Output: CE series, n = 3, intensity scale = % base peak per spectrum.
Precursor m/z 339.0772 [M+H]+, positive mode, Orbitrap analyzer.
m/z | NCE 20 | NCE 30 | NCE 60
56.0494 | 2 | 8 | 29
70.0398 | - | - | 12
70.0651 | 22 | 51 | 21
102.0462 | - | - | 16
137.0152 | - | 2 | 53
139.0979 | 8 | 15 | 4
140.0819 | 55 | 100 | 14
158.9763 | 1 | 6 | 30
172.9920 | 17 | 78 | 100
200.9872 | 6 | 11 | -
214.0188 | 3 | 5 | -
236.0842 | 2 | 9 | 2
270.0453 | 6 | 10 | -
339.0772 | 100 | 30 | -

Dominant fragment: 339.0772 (C15H17Cl2N4O+) at low energy, 172.9920 (C8H7Cl2+) at high energy.
- Fragmentation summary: 270.0453 C13H14Cl2NO+, 200.9872 C9H7Cl2O+, 172.9920 C8H7Cl2+, 158.9763 C7H5Cl2+, 139.0979 C6H11N4+, 137.0152 C8H6Cl+, 102.0462 C8H6+, 70.0651 C4H8N+
- Which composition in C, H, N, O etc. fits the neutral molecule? C15H16Cl2N4O
- What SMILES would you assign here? c1(CCC(=O)N2CC(Cn3ccnn3)C2)c(Cl)cccc1Cl
